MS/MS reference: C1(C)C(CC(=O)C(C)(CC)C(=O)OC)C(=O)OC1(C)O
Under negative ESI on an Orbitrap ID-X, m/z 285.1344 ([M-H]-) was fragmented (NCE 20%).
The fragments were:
71.050 (4, C4H7O-), 111.009 (5, C5H3O3-), 115.077 (55, C6H11O2-), 125.061 (39, C7H9O2-), 151.040 (5, C8H7O3-), 169.051 (100, C8H9O4-), 213.077 (18, C10H13O5-)
